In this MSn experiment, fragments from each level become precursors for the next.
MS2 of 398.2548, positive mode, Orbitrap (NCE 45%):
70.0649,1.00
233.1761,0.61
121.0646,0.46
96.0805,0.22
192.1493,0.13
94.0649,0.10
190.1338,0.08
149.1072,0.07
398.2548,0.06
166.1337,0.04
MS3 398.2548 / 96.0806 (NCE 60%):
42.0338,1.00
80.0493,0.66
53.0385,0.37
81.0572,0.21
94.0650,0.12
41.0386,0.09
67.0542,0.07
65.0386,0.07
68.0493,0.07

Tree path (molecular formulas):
C22H32N5O2+, minus C16H22N4O2 gives C6H10N+
1. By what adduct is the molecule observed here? [M+H]+
2. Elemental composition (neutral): C22H31N5O2
3. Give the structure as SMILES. C1Cn2c(C)nc(C3CCN(CC(=O)NCc4ccccc4OC)CC3)c2CN1
